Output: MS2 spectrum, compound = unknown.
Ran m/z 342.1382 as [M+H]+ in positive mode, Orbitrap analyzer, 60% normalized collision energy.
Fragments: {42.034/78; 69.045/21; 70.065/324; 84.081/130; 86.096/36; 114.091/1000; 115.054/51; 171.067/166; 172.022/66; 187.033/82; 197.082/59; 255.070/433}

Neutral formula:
C17H19N5OS
Structure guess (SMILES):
c1ccc(-c2cc(SCCN3CCOCC3)n3ncnc3n2)cc1
